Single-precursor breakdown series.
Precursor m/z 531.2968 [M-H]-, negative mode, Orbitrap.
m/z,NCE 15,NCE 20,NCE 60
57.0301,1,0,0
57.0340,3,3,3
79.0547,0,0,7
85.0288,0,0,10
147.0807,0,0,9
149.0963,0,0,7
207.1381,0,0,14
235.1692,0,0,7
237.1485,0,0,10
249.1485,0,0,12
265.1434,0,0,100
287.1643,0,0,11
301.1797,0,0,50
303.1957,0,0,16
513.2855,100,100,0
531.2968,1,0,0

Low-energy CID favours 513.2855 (C30H41O7-), whereas high-energy CID favours 265.1434 (C15H21O4-).
Q: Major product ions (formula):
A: 513.2855 C30H41O7-; 303.1957 C19H27O3-; 301.1797 C19H25O3-; 287.1643 C18H23O3-; 265.1434 C15H21O4-; 249.1485 C15H21O3-; 237.1485 C14H21O3-; 207.1381 C13H19O2-
Q: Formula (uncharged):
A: C30H44O8
Q: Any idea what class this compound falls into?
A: Prenol lipids
Q: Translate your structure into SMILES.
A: CC12C(O)C(=O)C3=C(C(O)CC4C3(C)CCC(O)C4(C)C)C1(C)C(=O)CC2C(C)CC(=O)CC(C)C(=O)O
Q: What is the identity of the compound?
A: Ganoderic Acid G
